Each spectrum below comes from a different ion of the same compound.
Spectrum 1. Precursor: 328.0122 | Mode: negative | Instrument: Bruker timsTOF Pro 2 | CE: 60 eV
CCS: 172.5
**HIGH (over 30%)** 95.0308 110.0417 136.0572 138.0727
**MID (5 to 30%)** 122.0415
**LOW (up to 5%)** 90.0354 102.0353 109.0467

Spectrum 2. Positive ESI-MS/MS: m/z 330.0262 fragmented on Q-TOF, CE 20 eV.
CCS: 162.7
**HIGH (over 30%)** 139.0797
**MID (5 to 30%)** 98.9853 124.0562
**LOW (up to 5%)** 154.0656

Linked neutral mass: 329.0195 from 328.0122 as [M-H]-, 329.0189 from 330.0262 as [M+H]+
{"formula": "C13H12FNO4S2", "fragments": "from the [M+H]+ precursor, 139.0797 C8H10FN+, 124.0562 C7H7FN+", "name": "5-[ethyl(3-fluorophenyl)sulfamoyl]thiophene-3-carboxylic acid", "smiles": "CCN(c1cccc(F)c1)S(=O)(=O)c1cc(C(=O)O)cs1"}
